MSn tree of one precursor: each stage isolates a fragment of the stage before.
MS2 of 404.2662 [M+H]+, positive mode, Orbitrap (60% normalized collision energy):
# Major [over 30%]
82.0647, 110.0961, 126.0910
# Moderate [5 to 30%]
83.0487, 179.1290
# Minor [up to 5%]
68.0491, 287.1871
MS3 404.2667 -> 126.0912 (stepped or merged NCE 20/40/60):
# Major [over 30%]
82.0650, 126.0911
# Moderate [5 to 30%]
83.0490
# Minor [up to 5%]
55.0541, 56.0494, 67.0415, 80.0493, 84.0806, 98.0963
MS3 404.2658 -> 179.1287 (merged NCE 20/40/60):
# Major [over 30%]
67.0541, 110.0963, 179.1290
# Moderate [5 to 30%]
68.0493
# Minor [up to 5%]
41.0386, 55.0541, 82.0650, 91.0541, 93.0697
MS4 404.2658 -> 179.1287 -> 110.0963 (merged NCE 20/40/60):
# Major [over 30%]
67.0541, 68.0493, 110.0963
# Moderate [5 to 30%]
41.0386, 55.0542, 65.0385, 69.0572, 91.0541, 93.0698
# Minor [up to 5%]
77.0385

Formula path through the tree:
C21H34N5O3+ -(C14H22N4O2)-> C7H12NO+
C21H34N5O3+ -(C12H19NO3)-> C9H15N4+ -(C2H3N3)-> C7H12N+
What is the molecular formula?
C21H33N5O3
Which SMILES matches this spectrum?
CC(C)(C)OC(=O)N1CCC(CC(=O)N2C3CCC2CC(n2cncn2)C3)CC1
